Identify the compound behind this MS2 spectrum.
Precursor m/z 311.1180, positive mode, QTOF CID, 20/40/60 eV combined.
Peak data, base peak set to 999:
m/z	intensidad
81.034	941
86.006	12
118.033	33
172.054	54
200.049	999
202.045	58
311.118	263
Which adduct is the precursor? [M+H]+. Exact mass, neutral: 310.1100. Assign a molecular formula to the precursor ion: C13H19N4O3S+. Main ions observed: 200.049 C7H10N3O2S+; 172.054 C6H10N3OS+; 118.033 C4H8NOS+; 81.034 C5H5O+. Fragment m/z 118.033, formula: C4H8NOS+. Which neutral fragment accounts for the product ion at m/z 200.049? C6H9NO. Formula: C13H18N4O3S. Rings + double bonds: 7. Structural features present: amide; methoxy; thioether; furan. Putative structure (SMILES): COCCn1cnnc1SCC(=O)N(C)Cc1ccco1.
